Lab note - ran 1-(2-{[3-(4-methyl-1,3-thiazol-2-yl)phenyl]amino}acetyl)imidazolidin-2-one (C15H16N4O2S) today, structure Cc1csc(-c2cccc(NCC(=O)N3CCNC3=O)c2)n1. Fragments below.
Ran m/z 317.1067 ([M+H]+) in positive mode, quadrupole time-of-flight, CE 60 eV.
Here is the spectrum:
ions <- data.frame(Mz = c(203.064, 174.038, 131.061, 175.045, 187.045, 202.057, 176.053, 104.050, 87.056, 73.011, 162.038, 118.066, 186.038, 70.995, 127.051, 188.044),
  i = c(999, 678, 618, 498, 473, 428, 316, 253, 212, 178, 172, 172, 172, 170, 168, 164))
